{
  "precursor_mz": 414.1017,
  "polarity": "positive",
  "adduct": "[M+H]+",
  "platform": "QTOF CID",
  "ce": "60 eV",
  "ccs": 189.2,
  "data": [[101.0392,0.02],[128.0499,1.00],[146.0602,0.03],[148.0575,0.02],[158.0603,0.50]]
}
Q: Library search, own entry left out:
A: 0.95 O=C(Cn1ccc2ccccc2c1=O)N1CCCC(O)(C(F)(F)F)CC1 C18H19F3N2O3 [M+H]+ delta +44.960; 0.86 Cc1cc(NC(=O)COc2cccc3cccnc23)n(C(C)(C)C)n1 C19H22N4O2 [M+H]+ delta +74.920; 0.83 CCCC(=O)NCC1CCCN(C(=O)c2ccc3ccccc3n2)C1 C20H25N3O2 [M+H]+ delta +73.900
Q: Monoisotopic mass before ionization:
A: 413.0942
Q: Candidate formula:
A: C21H17ClFN3O3
Q: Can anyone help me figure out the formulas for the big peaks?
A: 158.0603 C10H8NO+; 146.0602 C9H8NO+; 128.0499 C9H6N+
Q: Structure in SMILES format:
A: C(=O)(Cn1ccc2ccccc2c1=O)NC1CC(=O)N(c2ccc(Cl)c(F)c2)C1
